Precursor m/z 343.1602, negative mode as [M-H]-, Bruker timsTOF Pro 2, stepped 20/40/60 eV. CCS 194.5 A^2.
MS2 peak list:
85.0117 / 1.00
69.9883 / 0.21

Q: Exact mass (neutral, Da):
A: 344.1671
Q: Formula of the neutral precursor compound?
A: C18H24N4OS
Q: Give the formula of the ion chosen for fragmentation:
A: C18H23N4OS-
Q: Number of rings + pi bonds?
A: 9
Q: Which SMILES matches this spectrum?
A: CCc1nnsc1C(=O)NC1CCN(Cc2cccc(C)c2)CC1
